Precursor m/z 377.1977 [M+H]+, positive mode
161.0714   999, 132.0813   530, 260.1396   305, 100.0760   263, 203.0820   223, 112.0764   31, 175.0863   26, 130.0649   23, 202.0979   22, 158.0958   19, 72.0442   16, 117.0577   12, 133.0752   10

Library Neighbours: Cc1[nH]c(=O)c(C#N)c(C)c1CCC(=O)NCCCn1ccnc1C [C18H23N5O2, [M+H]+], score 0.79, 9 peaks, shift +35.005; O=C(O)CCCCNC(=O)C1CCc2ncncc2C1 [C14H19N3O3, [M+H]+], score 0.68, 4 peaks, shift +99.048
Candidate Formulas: C22H24N4O2 (+1.3 ppm), C17H30FN2O4P (-6.1 ppm), C19H28N4O2S (-7.6 ppm), C19H25F5N2 (-8.9 ppm), C14H31F2N2O5P (-9.1 ppm); 71 CHNOPSFCl formulas within 10 ppm
Formula: C22H24N4O2
Fragments: 260.1396 C14H18N3O2+; 203.0820 C11H11N2O2+; 161.0714 C9H9N2O+; 132.0813 C9H10N+; 112.0764 C6H10NO+; 100.0760 C5H10NO+
Smiles: Cc1[nH]c(=O)c(C#N)c(C)c1CCC(=O)NCCCn1ccc2ccccc21
Name: 3-(5-cyano-2,4-dimethyl-6-oxo-1,6-dihydropyridin-3-yl)-N-[3-(1H-indol-1-yl)propyl]propanamide
Instrument: Bruker timsTOF Pro 2
Collision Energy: 40 eV
Ccs: 183.1
